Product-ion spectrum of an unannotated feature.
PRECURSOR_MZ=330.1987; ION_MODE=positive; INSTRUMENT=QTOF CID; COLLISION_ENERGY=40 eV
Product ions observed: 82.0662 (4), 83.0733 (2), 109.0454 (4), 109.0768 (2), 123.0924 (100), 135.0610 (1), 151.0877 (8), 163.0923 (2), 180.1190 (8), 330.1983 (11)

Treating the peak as [M+H]+ leaves a neutral of 330.1987 - 1.0073 = 329.1914 Da.
At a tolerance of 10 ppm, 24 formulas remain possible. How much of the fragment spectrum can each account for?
C16H25F2N3O2 -0.2 ppm, 97%
C19H24FN3O +3.3 ppm, 97%
C16H28FN3OS -7.0 ppm, 97%
C14H27N5O2S +8.7 ppm, 92%
Product-ion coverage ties C19H24FN3O with C16H25F2N3O2; formula assigned as C19H24FN3O (+3.3 ppm, RDBE 9).
Proposed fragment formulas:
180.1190 C11H15FN+, loss of C8H10N2O
151.0877 C8H11N2O+, loss of C11H14FN
109.0454 C7H6F+, loss of C12H19N3O; fluorobenzyl
82.0662 C5H8N+, loss of C14H17FN2O
Possible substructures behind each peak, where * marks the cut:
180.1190 *N1CCCC1Cc1cccc(F)c1
151.0877 *C(=O)Cc1c(C)nn(C)c1C
109.0454 *Cc1cccc(F)c1
82.0662 *CC1CCCN1*
These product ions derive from Cc1nn(C)c(C)c1CC(=O)N1CCCC1Cc1cccc(F)c1, molecular formula C19H24FN3O.
